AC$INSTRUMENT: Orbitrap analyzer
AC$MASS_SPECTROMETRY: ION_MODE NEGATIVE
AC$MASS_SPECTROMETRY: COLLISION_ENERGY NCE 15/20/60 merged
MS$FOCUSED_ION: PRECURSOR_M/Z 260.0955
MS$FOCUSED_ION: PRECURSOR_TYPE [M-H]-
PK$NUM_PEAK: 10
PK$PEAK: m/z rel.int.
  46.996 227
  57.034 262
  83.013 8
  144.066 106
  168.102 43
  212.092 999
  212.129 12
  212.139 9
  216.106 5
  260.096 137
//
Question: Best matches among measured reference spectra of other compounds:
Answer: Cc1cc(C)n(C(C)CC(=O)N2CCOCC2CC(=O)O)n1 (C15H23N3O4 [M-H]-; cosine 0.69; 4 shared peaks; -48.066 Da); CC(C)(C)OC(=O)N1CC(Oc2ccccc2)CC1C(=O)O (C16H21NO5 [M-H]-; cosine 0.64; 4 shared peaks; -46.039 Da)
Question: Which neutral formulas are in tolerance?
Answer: C14H16ClN3 (-1.9 ppm), C12H20FNS2 (+2.5 ppm), C11H19NO4S (-2.7 ppm), C9H13F2N5O2 (-3.7 ppm); 6 CHNOPSFCl formulas within 5 ppm
Question: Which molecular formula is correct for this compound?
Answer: C11H19NO4S
Question: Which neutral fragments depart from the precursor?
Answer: CH4S (methanethiol) to 212.092
Question: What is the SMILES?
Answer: CSCC(C)C(=O)N1CCOCC1CC(=O)O
